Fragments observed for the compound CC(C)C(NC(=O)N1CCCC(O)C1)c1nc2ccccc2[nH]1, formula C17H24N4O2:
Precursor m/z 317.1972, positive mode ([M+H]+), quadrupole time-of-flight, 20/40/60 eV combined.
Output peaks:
m/z 84.0812;4[C5H10N+] 92.0499;3[C6H6N+] 102.0918;15[C5H12NO+] 119.0605;5[C7H7N2+] 131.0608;5[C8H7N2+] 132.0685;8[C8H8N2+] 145.0734;3 157.0764;5[C10H9N2+] 158.0840;19[C10H10N2+] 173.1078;96[C11H13N2+] 216.1136;100[C12H14N3O+] 317.1976;3[C17H25N4O2+].
CCS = 177.7
